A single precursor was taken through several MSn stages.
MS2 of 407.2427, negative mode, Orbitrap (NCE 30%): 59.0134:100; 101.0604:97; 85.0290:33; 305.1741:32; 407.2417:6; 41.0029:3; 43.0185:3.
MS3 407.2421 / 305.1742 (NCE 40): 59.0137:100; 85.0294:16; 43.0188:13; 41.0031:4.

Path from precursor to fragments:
C23H35O6-, minus C5H10O2 gives C18H25O4-
1. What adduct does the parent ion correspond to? [M-H]-
2. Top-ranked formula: C23H36O6
3. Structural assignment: CCC(C)C(=O)OC1CCC=C2C=CC(C)C(CCC(O)CC(O)CC(=O)O)C21
4. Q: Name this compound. Mevinic acid
5. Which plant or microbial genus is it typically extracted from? Penicillium
